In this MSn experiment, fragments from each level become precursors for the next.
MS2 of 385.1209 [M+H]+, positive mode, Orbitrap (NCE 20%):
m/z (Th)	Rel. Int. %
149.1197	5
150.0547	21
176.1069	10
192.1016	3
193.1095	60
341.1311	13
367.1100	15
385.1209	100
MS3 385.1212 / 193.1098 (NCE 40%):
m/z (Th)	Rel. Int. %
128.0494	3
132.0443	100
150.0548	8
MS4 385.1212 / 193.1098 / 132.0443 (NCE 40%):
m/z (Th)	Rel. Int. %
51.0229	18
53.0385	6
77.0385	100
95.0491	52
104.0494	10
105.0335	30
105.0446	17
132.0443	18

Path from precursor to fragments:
C20H21N2O4S+, minus C9H6NO2S gives C11H15NO2+, minus C3H9O gives C8H6NO+
1. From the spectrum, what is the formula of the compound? C20H20N2O4S
2. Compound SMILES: CCCCN(c1ccccc1C(=O)O)S(=O)(=O)c1cccc2cccnc12
